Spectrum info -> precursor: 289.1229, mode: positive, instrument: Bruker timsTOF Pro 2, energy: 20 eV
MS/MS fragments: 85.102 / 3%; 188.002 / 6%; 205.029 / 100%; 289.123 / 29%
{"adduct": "[M+H]+", "formula": "C12H20N2O4S", "fragments": "205.029 C6H9N2O4S+; 188.002 C6H6NO4S+; 85.102 C6H13+", "groups": "amide, sulfonamide, furan", "smiles": "Cc1oc(C(=O)NC(C)C(C)(C)C)cc1S(N)(=O)=O"}
